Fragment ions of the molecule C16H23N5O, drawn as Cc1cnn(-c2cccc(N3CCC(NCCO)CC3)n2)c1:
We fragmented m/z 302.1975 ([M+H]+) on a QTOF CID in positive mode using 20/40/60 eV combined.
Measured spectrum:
[78.034,0.07] [C5H4N+];[95.061,0.06] [C5H7N2+];[105.045,0.14] [C6H5N2+];[117.057,0.06] [C8H7N+];[130.065,0.03] [C9H8N+];[131.063,0.07];[133.077,0.03] [C8H9N2+];[143.059,0.08];[144.067,0.04] [C9H8N2+];[158.073,0.10] [C9H8N3+];[187.098,1.00] [C10H11N4+];[213.114,0.08] [C12H13N4+];[241.145,0.83] [C14H17N4+];[302.198,0.53] [C16H24N5O+]
CCS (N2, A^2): 169.9
